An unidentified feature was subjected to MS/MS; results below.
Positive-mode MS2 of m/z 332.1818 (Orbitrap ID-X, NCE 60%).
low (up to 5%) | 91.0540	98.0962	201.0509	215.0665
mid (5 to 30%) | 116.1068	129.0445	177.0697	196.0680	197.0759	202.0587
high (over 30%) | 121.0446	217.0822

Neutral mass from [M+H]+: 332.1818 - 1.0073 = 331.1745 Da.
Of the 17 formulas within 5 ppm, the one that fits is C20H23F2NO (-0.7 ppm, RDBE 9).
The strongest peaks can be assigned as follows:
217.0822 C14H11F2+, loss of C6H13NO
215.0665 C14H9F2+, loss of C6H15NO
202.0587 C13H8F2+, loss of C7H16NO
201.0509 C13H7F2+, loss of C7H17NO
197.0759 C14H10F+, loss of C6H14FNO
196.0680 C14H9F+, loss of C6H15FNO
177.0697 C14H9+, loss of C6H15F2NO
121.0446 C8H6F+, loss of C12H18FNO
116.1068 C6H14NO+, loss of C14H10F2
The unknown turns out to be 1-{2-[1,1-bis(4-fluorophenyl)ethoxy]ethyl}pyrrolidine; its formula is C20H23F2NO and its SMILES is CC(OCCN1CCCC1)(c1ccc(F)cc1)c1ccc(F)cc1.
Some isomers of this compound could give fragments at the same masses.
